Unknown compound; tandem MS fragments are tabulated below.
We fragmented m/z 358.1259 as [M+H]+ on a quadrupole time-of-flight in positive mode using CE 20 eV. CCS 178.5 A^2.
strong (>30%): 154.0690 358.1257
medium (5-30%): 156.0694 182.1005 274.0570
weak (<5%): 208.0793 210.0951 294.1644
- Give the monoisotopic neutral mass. 357.1181
- Anyone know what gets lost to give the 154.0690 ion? C7H12N2O3S
- State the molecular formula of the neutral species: C15H23N3O3S2
- Top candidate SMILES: c1(CS(=O)(=O)C(C)c2nc(C(C)C)no2)csc(C(C)(C)C)n1
